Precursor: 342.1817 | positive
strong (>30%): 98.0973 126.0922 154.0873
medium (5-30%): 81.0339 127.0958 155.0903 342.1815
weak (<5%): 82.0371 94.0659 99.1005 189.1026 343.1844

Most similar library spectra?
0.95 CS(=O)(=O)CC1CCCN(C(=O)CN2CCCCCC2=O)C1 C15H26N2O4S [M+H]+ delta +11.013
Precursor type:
[M+H]+
Possible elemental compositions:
C19H23N3O3 (+1.4 ppm), C12H28N3O6P (+8.4 ppm), C7H20F5N9O (+9.7 ppm); 43 CHNOPSFCl formulas within 10 ppm
Identify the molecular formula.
C19H23N3O3
Fragment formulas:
154.0873 C8H12NO2+, 126.0922 C7H12NO+, 98.0973 C6H12N+, 81.0339 C5H5O+
Candidate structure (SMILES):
O=C(CN1CCCCCC1=O)N(Cc1cccnc1)Cc1ccco1
Instrument:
Bruker timsTOF Pro 2
Energy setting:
stepped 20/40/60 eV
Collision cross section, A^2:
178.8
